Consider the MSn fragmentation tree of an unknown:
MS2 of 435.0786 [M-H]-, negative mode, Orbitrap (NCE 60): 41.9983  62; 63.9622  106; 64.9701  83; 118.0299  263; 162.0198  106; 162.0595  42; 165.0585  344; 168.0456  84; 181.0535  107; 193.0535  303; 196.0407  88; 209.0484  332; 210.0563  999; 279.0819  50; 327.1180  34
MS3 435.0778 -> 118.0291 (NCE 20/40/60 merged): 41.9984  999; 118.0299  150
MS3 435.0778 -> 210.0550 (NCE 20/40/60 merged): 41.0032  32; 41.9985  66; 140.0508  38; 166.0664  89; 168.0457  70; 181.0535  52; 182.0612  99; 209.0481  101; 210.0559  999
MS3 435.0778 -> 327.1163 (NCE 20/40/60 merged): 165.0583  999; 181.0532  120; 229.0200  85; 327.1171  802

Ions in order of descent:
C20H20ClN2O5S- -(C13H16ClNO4S)-> C7H4NO-
C20H20ClN2O5S- -(C7H12ClNO3S)-> C13H8NO2-
1. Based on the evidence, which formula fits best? C20H21ClN2O5S
2. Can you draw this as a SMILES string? O=C(Nc1ccccc1C(=O)O)c1cc(S(=O)(=O)N2CCCCCC2)ccc1Cl
